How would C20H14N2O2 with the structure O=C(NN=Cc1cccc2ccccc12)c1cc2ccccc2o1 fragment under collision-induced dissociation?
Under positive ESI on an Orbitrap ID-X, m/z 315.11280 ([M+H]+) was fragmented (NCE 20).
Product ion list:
119.04913 : 4,
145.02849 : 16,
154.06514 : 47,
160.03938 : 2,
162.05504 : 26,
187.05039 : 8,
197.07112 : 15,
315.11316 : 100
